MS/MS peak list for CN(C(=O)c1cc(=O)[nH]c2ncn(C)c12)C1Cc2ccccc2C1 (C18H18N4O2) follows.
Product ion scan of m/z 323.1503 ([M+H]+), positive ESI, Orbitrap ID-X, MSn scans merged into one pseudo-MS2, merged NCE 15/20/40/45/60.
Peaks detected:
s, 30-100%: 323.150 [C18H19N4O2+],207.088 [C9H11N4O2+] | m, 5-30%: 148.050 [C7H6N3O+],150.066 [C7H8N3O+],166.061,120.056 [C6H6N3+],117.070 [C9H9+],132.056 [C7H6N3+],121.039 | w, 0-5%: 107.024,81.045,142.061,115.054 [C9H7+],124.050,58.029 [C2H4NO+]
